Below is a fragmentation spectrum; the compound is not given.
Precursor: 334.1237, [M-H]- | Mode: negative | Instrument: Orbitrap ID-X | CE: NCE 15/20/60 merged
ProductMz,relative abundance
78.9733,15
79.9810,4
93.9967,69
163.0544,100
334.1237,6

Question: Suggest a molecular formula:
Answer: C16H21N3O3S
Question: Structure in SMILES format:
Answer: NS(=O)(=O)CC1CCCN1C(=O)NC1C2Cc3ccccc3C21
